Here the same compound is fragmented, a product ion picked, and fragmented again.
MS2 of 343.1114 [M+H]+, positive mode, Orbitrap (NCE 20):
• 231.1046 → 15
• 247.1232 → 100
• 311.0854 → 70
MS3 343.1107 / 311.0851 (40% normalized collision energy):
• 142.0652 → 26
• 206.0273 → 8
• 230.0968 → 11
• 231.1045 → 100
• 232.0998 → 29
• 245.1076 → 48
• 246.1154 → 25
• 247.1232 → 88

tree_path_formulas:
C18H19N2O3S+, minus CH4O gives C17H15N2O2S+
- Formula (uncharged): C18H18N2O3S
- What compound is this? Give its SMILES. Cc1cnc2c(S(=O)(=O)Nc3ccccc3COC)cccc2c1
